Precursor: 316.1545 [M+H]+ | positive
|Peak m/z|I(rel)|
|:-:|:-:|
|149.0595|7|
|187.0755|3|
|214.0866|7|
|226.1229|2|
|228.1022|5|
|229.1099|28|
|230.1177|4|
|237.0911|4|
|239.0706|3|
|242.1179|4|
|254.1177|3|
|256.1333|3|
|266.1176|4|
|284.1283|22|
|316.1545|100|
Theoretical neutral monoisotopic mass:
315.1471
Formula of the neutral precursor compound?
C18H21NO4
Which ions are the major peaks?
284.1283 C17H18NO3+; 229.1099 C14H15NO2+; 228.1022 C14H14NO2+; 214.0866 C13H12NO2+; 149.0595 C9H9O2+
Which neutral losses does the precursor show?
CH4O (methanol) to 284.1283
Compound:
Cephalotaxine
Structure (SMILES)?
COC1=CC23CCCN2CCc2cc4c(cc2C3C1O)OCO4
MS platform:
Orbitrap ID-X
Collision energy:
stepped or merged NCE 20/45/60
